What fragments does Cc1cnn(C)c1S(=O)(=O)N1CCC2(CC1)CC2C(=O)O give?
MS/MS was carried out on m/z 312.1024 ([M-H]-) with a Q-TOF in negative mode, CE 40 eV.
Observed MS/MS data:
Peak m/z, int, annotation
64.9713, 4, HO2S-
68.0519, 2, C4H6N-
77.9664, 13, NO2S-
95.0622, 52, C5H7N2-
159.0234, 55, C5H7N2O2S-
174.0345, 100, C5H8N3O2S-
268.1146, 7, C12H18N3O2S-
Collision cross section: 172.1
